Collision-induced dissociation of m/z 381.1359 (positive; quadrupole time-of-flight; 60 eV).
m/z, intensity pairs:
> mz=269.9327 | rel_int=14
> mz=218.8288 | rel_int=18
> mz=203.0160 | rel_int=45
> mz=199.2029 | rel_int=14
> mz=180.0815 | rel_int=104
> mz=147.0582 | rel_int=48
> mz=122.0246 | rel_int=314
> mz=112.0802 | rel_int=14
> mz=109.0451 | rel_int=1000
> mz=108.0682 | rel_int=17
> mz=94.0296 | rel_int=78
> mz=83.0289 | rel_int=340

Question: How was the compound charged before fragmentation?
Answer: [M+H]+
Question: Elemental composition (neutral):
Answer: C20H17FN4O3
Question: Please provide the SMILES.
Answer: NC(=O)Nc1cccc(NC(=O)c2cccnc2OCc2ccccc2F)c1
